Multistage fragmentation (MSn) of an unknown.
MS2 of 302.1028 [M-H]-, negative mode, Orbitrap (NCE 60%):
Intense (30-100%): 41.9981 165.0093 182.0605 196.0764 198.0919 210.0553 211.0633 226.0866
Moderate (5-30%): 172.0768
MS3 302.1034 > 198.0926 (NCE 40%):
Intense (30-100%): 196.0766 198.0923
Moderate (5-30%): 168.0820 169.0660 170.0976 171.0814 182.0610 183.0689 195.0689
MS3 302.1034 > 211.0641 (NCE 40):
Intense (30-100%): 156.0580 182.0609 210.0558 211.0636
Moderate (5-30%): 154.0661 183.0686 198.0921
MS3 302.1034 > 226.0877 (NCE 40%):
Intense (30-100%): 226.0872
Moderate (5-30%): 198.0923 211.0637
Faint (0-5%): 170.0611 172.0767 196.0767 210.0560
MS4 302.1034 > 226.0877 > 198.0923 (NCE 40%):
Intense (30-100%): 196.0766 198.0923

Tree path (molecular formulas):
C16H16NO5- -(C3H4O4)-> C13H12NO-
C16H16NO5- -(C3H7O3)-> C13H9NO2-
C16H16NO5- -(C2H4O3)-> C14H12NO2- -(CO)-> C13H12NO-
Formula: C16H17NO5
Smiles: COc1ccc(C)cc1C(=O)NCc1cc(C(=O)O)c(C)o1
